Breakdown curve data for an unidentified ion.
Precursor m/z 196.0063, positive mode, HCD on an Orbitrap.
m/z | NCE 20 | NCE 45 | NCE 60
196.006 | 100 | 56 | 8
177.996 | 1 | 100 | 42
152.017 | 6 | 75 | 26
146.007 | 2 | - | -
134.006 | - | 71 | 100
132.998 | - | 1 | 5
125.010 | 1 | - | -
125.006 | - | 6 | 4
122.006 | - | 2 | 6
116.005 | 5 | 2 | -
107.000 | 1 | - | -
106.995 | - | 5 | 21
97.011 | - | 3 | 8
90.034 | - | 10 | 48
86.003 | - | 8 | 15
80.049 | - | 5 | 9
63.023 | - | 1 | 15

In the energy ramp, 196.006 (C8H6NO3S+) starts as the base peak and 134.006 (C7H4NS+) ends as it.
Q: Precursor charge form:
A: [M+H]+
Q: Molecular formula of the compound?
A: C8H5NO3S
Q: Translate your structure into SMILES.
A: O=C(O)c1cc2cc[nH]c(=O)c2s1
